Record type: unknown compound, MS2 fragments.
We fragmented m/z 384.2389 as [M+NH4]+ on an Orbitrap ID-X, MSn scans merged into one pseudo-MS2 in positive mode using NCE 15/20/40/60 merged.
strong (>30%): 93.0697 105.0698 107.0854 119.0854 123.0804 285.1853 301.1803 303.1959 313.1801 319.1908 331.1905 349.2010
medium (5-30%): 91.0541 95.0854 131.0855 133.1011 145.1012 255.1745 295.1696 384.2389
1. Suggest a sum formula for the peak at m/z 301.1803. C19H25O3+
2. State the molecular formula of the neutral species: C20H30O6
3. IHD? 6
4. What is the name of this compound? challenge-230
5. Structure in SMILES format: CC1CCC2(C)C(CC(O)C(O)C23CO3)C1(C)CCC1=CC(O)OC1=O
